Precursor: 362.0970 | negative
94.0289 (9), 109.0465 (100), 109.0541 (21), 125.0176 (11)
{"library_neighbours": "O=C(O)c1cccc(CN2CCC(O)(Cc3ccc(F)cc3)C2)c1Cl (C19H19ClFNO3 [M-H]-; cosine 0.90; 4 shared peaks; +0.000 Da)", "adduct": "[M-H]-", "candidate_formulas": "C19H19ClFNO3 (+1.5 ppm), C18H19FNO4P (+1.9 ppm), C14H28Cl2FNS2 (+5.1 ppm); 108 CHNOPSFCl formulas within 10 ppm", "formula": "C19H19ClFNO3", "smiles": "c1(F)ccc(CC2(O)CCN(Cc3cc(C(=O)O)ccc3Cl)C2)cc1", "instrument": "Bruker timsTOF Pro 2", "collision_energy": "60 eV", "ccs": "184.2"}
